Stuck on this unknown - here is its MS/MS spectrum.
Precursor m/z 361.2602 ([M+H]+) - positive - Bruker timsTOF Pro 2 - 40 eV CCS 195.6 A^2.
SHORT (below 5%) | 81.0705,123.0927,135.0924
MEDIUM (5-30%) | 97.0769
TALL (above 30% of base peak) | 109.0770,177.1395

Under [M+H]+, neutral M equals 361.2602 - 1.0073 = 360.2529 Da.
formula_candidates=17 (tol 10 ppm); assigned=C20H32N4O2; error=+1.1 ppm; rdbe=7
Identify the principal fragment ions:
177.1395 C11H17N2+, loss of C9H16N2O2
109.0770 C6H9N2+, loss of C14H24N2O2
97.0769 C5H9N2+, loss of C15H24N2O2
Compound: 1-[(3-cyclohexyl-1-methyl-1H-pyrazol-4-yl)methyl]-4-(oxolane-2-carbonyl)piperazine. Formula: C20H32N4O2. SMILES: C(=O)(C1CCCO1)N1CCN(Cc2cn(C)nc2C2CCCCC2)CC1.
